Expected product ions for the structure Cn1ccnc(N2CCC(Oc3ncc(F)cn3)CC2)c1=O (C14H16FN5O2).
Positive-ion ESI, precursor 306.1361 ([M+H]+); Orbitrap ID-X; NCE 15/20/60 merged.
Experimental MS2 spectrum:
#Mass	Relative	annotation
55.054	0.03	C4H7+
67.054	0.03	C5H7+
83.060	0.02	C4H7N2+
111.055	0.10	C5H7N2O+
126.066	0.02	C5H8N3O+
138.066	0.47	C6H8N3O+
164.082	0.14	C8H10N3O+
192.113	1.00	C10H14N3O+
306.136	0.05	C14H17FN5O2+
